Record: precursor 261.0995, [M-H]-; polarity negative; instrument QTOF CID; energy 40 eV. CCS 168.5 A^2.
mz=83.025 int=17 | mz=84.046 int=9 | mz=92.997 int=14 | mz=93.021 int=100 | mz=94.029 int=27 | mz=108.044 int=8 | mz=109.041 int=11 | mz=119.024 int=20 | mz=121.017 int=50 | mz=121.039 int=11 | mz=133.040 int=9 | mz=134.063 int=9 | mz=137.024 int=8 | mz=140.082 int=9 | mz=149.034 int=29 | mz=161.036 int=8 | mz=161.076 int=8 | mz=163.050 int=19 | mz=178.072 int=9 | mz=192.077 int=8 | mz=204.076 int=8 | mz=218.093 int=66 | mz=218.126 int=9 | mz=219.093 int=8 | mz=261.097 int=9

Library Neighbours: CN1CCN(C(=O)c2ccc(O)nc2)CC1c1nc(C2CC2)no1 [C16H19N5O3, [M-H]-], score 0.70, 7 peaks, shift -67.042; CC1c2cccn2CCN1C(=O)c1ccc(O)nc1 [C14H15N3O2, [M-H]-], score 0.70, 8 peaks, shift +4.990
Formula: C12H14N4O3
Smiles: O=C(c1ccc(=O)[nH]c1)N1CCN2C(=O)NCC2C1
